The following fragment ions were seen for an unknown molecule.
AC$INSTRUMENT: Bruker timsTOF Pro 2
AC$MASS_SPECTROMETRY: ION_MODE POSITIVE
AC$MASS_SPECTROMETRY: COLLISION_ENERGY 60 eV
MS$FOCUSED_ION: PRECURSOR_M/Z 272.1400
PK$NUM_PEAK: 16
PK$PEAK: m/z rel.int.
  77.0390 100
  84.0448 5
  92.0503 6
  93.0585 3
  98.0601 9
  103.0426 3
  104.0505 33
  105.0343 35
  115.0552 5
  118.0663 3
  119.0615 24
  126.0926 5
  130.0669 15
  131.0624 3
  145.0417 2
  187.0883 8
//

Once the [M+H]+ adduct is accounted for, M = 272.1400 - 1.0073 = 271.1327 Da.
We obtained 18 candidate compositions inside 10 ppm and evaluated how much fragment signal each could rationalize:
C12H18FN3O3 -1.8 ppm, 82%
C15H17N3O2 +2.4 ppm, 87%
C8H14FN9O +8.1 ppm, 87%
Coverage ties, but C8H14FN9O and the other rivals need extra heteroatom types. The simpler C15H17N3O2 is right (+2.4 ppm; RDBE 9).
Fragments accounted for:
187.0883 C11H11N2O+, loss of C4H7NO
126.0926 C7H12NO+, loss of C8H6N2O
119.0615 C7H7N2+, loss of C8H11NO2
98.0601 C5H8NO+, loss of C10H10N2O
92.0503 C6H6N+, loss of C9H12N2O2
84.0448 C4H6NO+, loss of C11H12N2O
77.0390 C6H5+, loss of C9H13N3O2; phenyl
Which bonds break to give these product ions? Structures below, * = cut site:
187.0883 *CCCc1nnc(-c2ccccc2)o1
126.0926 *CCCC(=O)N1CCC1
98.0601 *CC(=O)N1CCC1
84.0448 *C(=O)N1CCC1
Answer: C15H17N3O2, O=C(CCCc1nnc(-c2ccccc2)o1)N1CCC1
